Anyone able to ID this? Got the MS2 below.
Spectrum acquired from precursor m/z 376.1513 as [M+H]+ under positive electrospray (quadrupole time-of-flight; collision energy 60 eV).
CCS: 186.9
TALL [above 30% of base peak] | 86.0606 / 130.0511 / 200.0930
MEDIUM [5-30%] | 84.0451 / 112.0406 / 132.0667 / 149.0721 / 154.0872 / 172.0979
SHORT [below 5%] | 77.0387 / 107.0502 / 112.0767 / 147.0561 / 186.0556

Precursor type [M+H]+; M(neutral) = 376.1513 - 1.0073 = 375.1440 Da.
A 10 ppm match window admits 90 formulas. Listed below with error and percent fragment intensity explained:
C11H21N9O4S +0.8 ppm, 100%
C18H21N3O6 +2.6 ppm, 100%
C16H18FN7O3 -4.0 ppm, 100%
Parsimony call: C18H21N3O6 (+2.6 ppm, RDBE 10) beats C11H21N9O4S, which covers the fragments equally but needs more heteroatom kinds.
What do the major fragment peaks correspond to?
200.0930 C9H14NO4+, loss of C9H8N2O2
172.0979 C8H14NO3+, loss of C10H8N2O3
132.0667 C5H10NO3+, loss of C13H12N2O3
130.0511 C5H8NO3+, loss of C13H14N2O3
86.0606 C4H8NO+, loss of C14H14N2O5
Portions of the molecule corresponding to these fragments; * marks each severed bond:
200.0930 *CCCC(=O)N1CCOC(C(=O)O)C1
172.0979 *CCC(=O)N1CCOC(C(*)=O)C1
132.0667 *N1CCOC(C(=O)O)C1
130.0511 *N1CCOC(C(=O)O)C1
Structure: COc1ccc(-c2noc(CCCC(=O)N3CCOC(C(=O)O)C3)n2)cc1 (C18H21N3O6).
